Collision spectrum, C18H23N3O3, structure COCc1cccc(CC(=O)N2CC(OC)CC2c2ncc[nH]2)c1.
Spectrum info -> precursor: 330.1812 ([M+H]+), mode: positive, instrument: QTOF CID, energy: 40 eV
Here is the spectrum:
Peak m/z = 68.050; 69.045; 95.061; 100.077; 105.071; 119.061; 131.050; 135.081; 144.082; 146.061; 159.082; 170.097
abundance = 0.11; 0.32; 0.06; 0.21; 0.26; 1.00; 0.10; 0.05; 0.21; 0.06; 0.17; 0.09
